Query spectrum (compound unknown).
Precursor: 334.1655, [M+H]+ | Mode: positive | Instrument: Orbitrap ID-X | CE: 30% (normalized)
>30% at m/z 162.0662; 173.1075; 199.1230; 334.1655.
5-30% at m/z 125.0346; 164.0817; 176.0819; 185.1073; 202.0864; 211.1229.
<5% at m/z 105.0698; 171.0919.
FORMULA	C19H19N5O
NAME	2-[2-(4-METHYLPHENYL)-4H,5H,6H,7H,8H-PYRAZOLO[1,5-A][1,4]DIAZEPINE-5-CARBONYL]PYRAZINE
SMILES	Cc1ccc(-c2cc3n(n2)CCCN(C(=O)c2cnccn2)C3)cc1
